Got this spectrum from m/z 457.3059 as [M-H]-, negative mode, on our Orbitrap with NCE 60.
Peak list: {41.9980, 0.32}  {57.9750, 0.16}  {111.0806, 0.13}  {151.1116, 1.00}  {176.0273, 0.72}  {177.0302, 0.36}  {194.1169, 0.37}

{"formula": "C27H42N2O4", "class": "Monoterpenoids", "smiles": "CC12CCC(C(=O)NCCCCCNC(=O)C34CCC(C)(C(=O)C3)C4(C)C)(CC1=O)C2(C)C"}
